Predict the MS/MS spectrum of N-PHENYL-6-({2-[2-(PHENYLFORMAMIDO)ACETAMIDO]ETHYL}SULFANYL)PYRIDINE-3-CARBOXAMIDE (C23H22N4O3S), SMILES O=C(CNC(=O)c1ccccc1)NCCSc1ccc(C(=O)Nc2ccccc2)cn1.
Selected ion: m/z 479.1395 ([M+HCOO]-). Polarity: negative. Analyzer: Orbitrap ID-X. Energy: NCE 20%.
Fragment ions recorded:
mz,intensity,formula
160.0395,100,
212.0819,32,
229.0430,47,C12H9N2OS-
252.0769,5,
272.0852,97,C14H14N3OS-
373.1291,3,
433.1332,47,C23H21N4O3S-
